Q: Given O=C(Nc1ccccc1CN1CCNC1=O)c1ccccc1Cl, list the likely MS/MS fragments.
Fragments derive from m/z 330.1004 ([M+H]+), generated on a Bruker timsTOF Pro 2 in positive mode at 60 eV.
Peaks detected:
111.0006 (100), 138.9956 (75), 132.0455 (46), 75.0235 (16), 77.0391 (14), 104.0505 (13)
